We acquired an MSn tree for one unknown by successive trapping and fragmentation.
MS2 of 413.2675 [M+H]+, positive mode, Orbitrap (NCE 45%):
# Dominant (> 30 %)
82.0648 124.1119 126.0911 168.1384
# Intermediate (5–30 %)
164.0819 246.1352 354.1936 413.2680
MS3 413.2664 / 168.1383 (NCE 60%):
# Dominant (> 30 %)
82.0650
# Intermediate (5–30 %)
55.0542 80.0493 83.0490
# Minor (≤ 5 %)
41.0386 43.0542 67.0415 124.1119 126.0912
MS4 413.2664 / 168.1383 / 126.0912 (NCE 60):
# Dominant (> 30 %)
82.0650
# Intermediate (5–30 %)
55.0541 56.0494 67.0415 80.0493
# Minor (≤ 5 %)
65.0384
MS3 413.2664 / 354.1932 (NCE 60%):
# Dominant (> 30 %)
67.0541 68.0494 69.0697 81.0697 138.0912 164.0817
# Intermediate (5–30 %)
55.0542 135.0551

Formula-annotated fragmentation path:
C22H33N6O2+, minus C12H15N5O gives C10H18NO+, minus C3H6 gives C7H12NO+
C22H33N6O2+, minus C3H9N gives C19H24N5O2+
FORMULA	C22H32N6O2
CLASS	Organoheterocyclic compounds > Piperidines
SMILES	CC(C)N1CCC(CC(=O)N2CCc3c(c(-c4nc(C5CC5)no4)nn3C)C2)CC1
